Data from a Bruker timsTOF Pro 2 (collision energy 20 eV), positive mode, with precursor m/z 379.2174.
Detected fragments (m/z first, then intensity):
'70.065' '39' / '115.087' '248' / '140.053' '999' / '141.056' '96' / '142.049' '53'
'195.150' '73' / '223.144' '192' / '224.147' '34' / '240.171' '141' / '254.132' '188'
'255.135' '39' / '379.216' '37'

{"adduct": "[M+H]+", "neutral_mass": "378.2089", "precursor_ion": "C19H31N4O2S+", "fragments": "254.132 C12H20N3OS+; 240.171 C12H22N3O2+; 223.144 C12H19N2O2+; 140.053 C7H10NS+; 115.087 C5H11N2O+", "diagnostic_ions": "70.065 = pyrrolinium (proline/pyrrolidine immonium)", "formula": "C19H30N4O2S", "rdbe": "7", "groups": "amide; urea; pyrrolidine; thiazole", "smiles": "C1CCC(NC(=O)N2CCCC2C(=O)NC(C)c2sc(C)nc2C)CC1"}
